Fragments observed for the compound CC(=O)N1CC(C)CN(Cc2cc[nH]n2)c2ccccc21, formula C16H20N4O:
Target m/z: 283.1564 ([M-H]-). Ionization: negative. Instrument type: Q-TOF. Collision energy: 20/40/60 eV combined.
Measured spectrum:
94.040	20
117.045	328
132.054	29
153.077	35
159.092	61
161.109	629
203.119	999
241.148	40
283.155	287
CCS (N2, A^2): 170.9
